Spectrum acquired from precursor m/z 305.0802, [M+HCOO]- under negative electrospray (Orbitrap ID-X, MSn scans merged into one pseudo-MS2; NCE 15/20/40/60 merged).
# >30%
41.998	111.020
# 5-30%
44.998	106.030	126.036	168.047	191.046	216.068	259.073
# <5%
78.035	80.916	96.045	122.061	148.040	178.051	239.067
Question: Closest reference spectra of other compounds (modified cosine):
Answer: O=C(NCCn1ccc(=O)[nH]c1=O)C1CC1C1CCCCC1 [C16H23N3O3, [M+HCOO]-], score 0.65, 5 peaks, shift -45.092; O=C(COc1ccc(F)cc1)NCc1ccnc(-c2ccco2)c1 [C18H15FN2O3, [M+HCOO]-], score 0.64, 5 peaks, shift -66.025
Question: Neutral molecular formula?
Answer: C10H13FN2O5
Question: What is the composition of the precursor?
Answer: C11H14FN2O7-
Question: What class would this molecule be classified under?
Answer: Pyrimidine 2-deoxyribonucleosides
Question: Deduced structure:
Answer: CC1(F)C(O)C(CO)OC1n1ccc(=O)[nH]c1=O
